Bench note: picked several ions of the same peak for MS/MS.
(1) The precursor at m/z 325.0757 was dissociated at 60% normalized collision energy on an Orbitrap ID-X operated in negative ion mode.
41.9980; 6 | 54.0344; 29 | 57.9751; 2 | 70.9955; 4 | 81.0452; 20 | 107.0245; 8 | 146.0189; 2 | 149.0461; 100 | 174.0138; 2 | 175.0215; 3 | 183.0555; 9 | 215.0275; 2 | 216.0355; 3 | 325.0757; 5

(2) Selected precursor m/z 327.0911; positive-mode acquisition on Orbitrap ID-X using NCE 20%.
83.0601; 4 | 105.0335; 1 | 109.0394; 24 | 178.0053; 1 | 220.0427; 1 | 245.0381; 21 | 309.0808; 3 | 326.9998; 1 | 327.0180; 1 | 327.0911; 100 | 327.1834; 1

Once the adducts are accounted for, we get 326.0830 from 325.0757 as [M-H]-, 326.0838 from 327.0911 as [M+H]+.
Composition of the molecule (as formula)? C16H14N4O2S
What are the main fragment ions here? from the [M-H]- precursor, 216.0355 C11H8N2OS-; 107.0245 C5H3N2O-; 81.0452 C4H5N2-; 41.9980 CNO-
Structural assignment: CC(=O)c1sc(NC(=O)c2ccnn2C)nc1-c1ccccc1
